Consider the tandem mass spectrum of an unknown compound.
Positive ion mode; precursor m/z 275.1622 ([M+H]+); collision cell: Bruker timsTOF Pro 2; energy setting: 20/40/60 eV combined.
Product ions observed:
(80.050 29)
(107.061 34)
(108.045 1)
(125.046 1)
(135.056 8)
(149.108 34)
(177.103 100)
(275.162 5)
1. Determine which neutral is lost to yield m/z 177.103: C3H6N4
2. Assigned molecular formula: C13H18N6O
3. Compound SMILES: CCCn1ncc(C(=O)Nc2nncn2C)c1C1CC1
4. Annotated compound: 5-cyclopropyl-N-(4-methyl-4H-1,2,4-triazol-3-yl)-1-propyl-1H-pyrazole-4-carboxamide
